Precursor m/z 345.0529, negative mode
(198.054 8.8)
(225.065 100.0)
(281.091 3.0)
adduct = [M-H]-
formula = C14H13F3N2O3S
smiles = CC(C(=O)NC1CC1)S(=O)(=O)c1ccc(C#N)c(C(F)(F)F)c1
instrument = Bruker timsTOF Pro 2
collision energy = 20 eV
ccs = 170.3
